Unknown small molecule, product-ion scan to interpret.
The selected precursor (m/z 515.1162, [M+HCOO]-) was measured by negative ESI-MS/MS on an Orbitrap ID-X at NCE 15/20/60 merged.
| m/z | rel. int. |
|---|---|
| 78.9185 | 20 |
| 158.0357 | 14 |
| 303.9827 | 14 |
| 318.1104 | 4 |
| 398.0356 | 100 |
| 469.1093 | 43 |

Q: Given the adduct [M+HCOO]-, what is the neutral mass? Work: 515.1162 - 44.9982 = 470.1180 Da.
Allowing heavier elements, C20H23BrN8O fits at +0.4 ppm (RDBE 13).
Proposed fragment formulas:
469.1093 C20H22BrN8O-, loss of formic acid from the adduct (CH2O2)
398.0356 C16H13BrN7O-, loss of C5H11NO2
318.1104 C16H12N7O-, loss of C5H12BrNO2
303.9827 C11H7BrN5O-, loss of C10H17N3O2
78.9185 Br-, loss of C21H24N8O3; bromide
Fragments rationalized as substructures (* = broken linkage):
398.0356 *C(=O)Nc1cccc(Nc2ncc(Br)c(NCCc3cnc[nH]3)n2)c1
318.1104 *C(=O)Nc1cccc(Nc2ncc(*)c(NCCc3cnc[nH]3)n2)c1
303.9827 *Nc1nc(Nc2cccc(NC(*)=O)c2)ncc1Br
The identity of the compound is O=C(Nc1cccc(Nc2ncc(Br)c(NCCc3cnc[nH]3)n2)c1)N1CCCC1, formula C20H23BrN8O.
What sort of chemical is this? N-phenylureas
